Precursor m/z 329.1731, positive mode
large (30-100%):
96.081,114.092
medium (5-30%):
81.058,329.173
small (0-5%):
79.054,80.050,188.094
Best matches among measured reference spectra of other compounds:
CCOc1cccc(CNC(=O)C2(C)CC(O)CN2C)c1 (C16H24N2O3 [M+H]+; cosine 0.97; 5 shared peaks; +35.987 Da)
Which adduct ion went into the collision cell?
[M+H]+
What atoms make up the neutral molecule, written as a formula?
C16H20N6O2
Structure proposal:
Cc1cc(C)n2ncc(-c3noc(C4(C)CC(O)CN4C)n3)c2n1
What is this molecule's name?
5-(3-{5,7-dimethylpyrazolo[1,5-a]pyrimidin-3-yl}-1,2,4-oxadiazol-5-yl)-1,5-dimethylpyrrolidin-3-ol
Instrument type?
Bruker timsTOF Pro 2
Energy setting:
stepped 20/40/60 eV
CCS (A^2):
182.8
